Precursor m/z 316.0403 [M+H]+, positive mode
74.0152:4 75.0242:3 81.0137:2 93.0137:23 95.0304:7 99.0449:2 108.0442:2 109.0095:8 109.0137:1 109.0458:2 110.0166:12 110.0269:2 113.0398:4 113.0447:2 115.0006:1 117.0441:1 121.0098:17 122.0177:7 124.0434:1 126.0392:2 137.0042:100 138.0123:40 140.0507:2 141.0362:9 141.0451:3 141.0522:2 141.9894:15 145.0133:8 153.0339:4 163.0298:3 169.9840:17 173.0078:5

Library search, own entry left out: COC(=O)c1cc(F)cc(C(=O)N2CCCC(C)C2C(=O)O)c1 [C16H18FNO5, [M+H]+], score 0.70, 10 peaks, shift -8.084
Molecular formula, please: C11H10FN3O5S
The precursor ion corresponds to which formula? C11H11FN3O5S+
Which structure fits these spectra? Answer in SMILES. COC(=O)c1ccc(S(=O)(=O)Nc2noc(C)n2)c(F)c1
MS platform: Bruker timsTOF Pro 2
Collision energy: 60 eV
Collision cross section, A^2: 166.5
